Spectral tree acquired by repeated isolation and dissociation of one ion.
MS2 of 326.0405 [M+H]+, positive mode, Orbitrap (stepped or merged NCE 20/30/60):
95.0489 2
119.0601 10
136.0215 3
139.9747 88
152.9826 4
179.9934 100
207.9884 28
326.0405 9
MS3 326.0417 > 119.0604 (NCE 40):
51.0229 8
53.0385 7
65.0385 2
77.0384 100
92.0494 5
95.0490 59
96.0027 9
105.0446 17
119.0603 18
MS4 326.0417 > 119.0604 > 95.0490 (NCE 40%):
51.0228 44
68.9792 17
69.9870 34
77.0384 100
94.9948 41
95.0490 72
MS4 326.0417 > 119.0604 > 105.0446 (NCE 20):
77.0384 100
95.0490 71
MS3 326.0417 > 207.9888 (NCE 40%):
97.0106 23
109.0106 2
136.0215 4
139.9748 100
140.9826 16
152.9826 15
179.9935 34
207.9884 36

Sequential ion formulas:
C16H12N3OS2+ -(C9H5NOS2)-> C7H7N2+ -(CH2)-> C6H5N2+
Assigned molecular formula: C16H11N3OS2
Putative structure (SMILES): c1ccc(-c2noc(Cc3nc(-c4cccs4)cs3)n2)cc1
